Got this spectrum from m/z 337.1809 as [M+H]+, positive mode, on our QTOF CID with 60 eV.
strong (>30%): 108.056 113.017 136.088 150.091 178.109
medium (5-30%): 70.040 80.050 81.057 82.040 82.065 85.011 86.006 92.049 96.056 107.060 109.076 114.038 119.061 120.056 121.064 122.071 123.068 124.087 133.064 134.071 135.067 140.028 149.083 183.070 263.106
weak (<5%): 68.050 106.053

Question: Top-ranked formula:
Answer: C15H24N6OS
Question: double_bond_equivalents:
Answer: 7
Question: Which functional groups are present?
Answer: methoxy; piperidine
Question: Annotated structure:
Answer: COCCc1nsc(N2CCC(c3nncn3C(C)C)CC2)n1
Question: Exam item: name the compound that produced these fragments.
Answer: 1-[3-(2-methoxyethyl)-1,2,4-thiadiazol-5-yl]-4-[4-(propan-2-yl)-4H-1,2,4-triazol-3-yl]piperidine
